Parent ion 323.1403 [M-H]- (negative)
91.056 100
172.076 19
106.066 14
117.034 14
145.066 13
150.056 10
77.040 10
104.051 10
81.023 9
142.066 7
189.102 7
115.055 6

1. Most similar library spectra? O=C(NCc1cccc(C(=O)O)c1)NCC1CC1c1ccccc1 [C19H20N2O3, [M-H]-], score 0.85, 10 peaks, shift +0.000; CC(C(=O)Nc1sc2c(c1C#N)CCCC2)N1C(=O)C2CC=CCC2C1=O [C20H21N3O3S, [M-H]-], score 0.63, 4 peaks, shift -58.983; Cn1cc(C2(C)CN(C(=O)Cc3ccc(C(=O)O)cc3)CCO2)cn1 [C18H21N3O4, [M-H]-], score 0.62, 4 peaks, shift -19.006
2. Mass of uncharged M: 324.1474
3. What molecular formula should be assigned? C19H20N2O3
4. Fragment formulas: 172.076 C11H10NO-; 106.066 C7H8N-; 91.056 C7H7-
5. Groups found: carboxylic acid; urea; benzene ring
6. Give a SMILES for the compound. O=C(NCc1ccc(C(=O)O)cc1)NCC1CC1c1ccccc1
7. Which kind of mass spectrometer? Bruker timsTOF Pro 2
8. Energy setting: 40 eV
9. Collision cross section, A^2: 180.4
